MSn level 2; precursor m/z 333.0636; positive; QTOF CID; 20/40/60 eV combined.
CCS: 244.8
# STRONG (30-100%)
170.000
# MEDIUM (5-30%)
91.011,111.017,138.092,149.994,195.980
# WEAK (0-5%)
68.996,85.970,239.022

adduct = [M+H]+
formula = C12H11F3N4O2S
smiles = O=C(NCCOc1ccccc1)Nc1nnc(C(F)(F)F)s1
